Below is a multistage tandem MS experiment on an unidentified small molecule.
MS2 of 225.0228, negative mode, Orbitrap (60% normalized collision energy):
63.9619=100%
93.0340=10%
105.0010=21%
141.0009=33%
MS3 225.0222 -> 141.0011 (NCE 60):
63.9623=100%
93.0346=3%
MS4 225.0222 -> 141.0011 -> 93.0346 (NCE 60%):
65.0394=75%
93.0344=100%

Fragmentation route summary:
C10H9O4S- -(C4H4O2)-> C6H5O2S- -(OS)-> C6H5O-
adduct	[M-H]-
formula	C10H10O4S
smiles	O=C(O)C1(S(=O)(=O)c2ccccc2)CC1
